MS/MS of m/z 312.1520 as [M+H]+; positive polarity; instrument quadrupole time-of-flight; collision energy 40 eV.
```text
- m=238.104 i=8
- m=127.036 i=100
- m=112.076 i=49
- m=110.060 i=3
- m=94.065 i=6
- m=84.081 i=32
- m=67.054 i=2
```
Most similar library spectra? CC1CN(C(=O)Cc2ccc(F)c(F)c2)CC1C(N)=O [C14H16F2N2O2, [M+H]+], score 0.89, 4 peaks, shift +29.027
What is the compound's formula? C15H19F2N3O2
Q: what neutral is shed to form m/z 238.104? C2H6N2O
Report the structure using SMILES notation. CNC(=O)N1CCC(C(=O)NCc2ccc(F)cc2F)CC1
